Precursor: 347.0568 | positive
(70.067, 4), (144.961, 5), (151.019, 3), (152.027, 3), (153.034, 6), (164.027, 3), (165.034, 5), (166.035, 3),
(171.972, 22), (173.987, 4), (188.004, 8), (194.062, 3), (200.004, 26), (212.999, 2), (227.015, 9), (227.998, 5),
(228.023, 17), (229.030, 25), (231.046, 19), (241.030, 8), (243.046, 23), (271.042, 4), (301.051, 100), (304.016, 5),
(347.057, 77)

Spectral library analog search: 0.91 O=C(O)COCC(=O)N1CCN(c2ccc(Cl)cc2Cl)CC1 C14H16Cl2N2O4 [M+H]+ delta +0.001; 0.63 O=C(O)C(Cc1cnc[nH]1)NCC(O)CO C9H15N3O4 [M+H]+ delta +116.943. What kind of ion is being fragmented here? [M+H]+. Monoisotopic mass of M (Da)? 346.0487. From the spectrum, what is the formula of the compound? C14H16Cl2N2O4. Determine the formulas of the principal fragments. 301.051 C13H15Cl2N2O2+; 229.030 C10H11Cl2N2+; 200.004 C9H8Cl2N+. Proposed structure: O=C(O)COCC(=O)N1CCN(c2ccc(Cl)c(Cl)c2)CC1. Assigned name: 2-{2-[4-(3,4-dichlorophenyl)piperazin-1-yl]-2-oxoethoxy}acetic acid. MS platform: Bruker timsTOF Pro 2. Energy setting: stepped 20/40/60 eV. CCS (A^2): 173.7.
